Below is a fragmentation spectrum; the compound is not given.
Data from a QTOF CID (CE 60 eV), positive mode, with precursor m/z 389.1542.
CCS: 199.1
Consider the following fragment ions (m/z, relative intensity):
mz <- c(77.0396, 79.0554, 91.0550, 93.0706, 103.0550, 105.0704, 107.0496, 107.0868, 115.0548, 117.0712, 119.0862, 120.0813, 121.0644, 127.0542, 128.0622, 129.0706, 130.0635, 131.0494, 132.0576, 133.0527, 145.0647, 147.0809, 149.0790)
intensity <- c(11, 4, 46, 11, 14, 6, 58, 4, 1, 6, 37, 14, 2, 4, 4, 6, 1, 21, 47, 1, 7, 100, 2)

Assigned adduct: [M+H]+. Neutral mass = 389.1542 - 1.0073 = 388.1469 Da.
Mass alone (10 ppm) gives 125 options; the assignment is C20H24N2O4S, error +3.2 ppm, RDBE 10.
Fragment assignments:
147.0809 C10H11O+, loss of C10H14N2O3S
132.0576 C9H8O+, loss of C11H17N2O3S
131.0494 C9H7O+, loss of C11H18N2O3S
120.0813 C8H10N+, loss of C12H15NO4S
119.0862 C9H11+, loss of C11H14N2O4S
107.0496 C7H7O+, loss of C13H18N2O3S
103.0550 C8H7+, loss of C12H18N2O4S
93.0706 C7H9+, loss of C13H16N2O4S
91.0550 C7H7+, loss of C13H18N2O4S; benzyl/tropylium
Annotation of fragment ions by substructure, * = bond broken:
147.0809 *C1CCCc2c(O)cccc21
132.0576 *C(=O)c1cc(*)c(C)c(C)c1
131.0494 *C(=O)c1cc(*)c(C)c(C)c1
107.0496 *Cc1c(*)cccc1O
Hence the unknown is CNS(=O)(=O)c1cc(C(=O)NC2CCCc3c(O)cccc32)cc(C)c1C, corresponding to C20H24N2O4S.
